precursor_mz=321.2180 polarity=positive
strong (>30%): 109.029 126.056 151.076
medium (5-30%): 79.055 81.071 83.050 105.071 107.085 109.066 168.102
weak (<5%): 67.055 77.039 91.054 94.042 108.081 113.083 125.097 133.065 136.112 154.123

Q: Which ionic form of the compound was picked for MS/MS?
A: [M+H]+
Q: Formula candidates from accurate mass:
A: C15H29FN2O4 (-1.3 ppm), C18H28N2O3 (+2.3 ppm), C18H31ClF2 (+7.8 ppm); 15 CHNOPSFCl formulas within 10 ppm
Q: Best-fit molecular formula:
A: C18H28N2O3
Q: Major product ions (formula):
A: 151.076 C9H11O2+; 126.056 C6H8NO2+; 109.029 C6H5O2+; 81.071 C6H9+; 79.055 C6H7+
Q: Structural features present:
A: amide, alcohol, tertiary amine, pyrrolidine, furan
Q: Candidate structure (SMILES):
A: OC1CCN(C2CCCC2NC(=O)c2cc(C(C)C)oc2C)C1
Q: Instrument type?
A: Bruker timsTOF Pro 2
Q: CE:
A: 60 eV
Q: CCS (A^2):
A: 183.4
